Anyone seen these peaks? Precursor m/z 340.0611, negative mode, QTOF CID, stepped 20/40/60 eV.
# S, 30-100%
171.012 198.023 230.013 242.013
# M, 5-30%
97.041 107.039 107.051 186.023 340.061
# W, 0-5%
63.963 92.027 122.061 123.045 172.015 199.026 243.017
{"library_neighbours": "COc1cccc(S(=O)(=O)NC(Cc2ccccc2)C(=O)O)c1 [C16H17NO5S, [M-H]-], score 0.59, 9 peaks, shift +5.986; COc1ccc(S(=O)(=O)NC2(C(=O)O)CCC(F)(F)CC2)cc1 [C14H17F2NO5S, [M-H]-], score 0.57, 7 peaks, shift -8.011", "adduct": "[M-H]-", "neutral_mass": "341.0682", "candidate_formulas": "C13H15N3O6S (+0.6 ppm), C13H16Cl2F3N3 (+3.0 ppm), C17H7N7O2 (+6.6 ppm), C11H12FN7O3S (-6.6 ppm), C13H15F4NO3S (-7.3 ppm); 96 CHNOPSFCl formulas within 10 ppm", "formula": "C13H15N3O6S", "name": "2-methoxy-4-{[2-(3-methyl-1,2,4-oxadiazol-5-yl)ethyl]sulfamoyl}benzoic acid", "smiles": "N(CCc1nc(C)no1)S(=O)(=O)c1ccc(C(=O)O)c(OC)c1"}
